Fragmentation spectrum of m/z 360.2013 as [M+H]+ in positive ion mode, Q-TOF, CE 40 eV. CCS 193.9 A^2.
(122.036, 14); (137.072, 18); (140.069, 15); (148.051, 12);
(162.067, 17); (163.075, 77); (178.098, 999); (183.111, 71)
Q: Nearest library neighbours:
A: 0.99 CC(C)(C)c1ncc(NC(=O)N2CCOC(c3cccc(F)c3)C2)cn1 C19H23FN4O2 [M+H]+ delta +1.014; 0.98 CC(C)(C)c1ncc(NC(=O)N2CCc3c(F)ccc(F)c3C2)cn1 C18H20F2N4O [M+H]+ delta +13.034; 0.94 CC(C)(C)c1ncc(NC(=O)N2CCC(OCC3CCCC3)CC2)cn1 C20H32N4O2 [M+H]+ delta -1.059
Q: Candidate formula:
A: C16H24F3N5O
Q: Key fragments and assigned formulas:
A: 183.111 C7H14F3N2+; 178.098 C9H12N3O+
Q: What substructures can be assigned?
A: tertiary amine; urea; piperazine; pyrimidine; trifluoromethyl
Q: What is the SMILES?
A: N1(C(=O)Nc2cnc(C(C)(C)C)nc2)CCN(C(C)C(F)(F)F)CC1
